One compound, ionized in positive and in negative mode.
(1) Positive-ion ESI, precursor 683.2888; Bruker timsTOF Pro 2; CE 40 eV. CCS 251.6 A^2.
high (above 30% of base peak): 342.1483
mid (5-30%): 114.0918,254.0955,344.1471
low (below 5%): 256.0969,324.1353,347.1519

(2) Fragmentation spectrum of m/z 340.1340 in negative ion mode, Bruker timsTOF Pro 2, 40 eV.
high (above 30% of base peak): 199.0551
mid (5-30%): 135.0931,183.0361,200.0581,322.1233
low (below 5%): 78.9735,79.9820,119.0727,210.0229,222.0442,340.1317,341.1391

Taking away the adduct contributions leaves 341.1408 from 683.2888 as [2M+H]+; 341.1413 from 340.1340 as [M-H]-.
1. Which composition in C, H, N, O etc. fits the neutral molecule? C15H23N3O4S
2. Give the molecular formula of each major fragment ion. from the [2M+H]+ precursor, 342.1483 C15H24N3O4S+; 254.0955 C11H16N3O2S+; 114.0918 C6H12NO+
3. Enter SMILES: C1CN(CC(=O)Nc2cc(S(N)(=O)=O)cc(C)c2C)CCC1O
4. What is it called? N-(2,3-dimethyl-5-sulfamoylphenyl)-2-(4-hydroxypiperidin-1-yl)acetamide
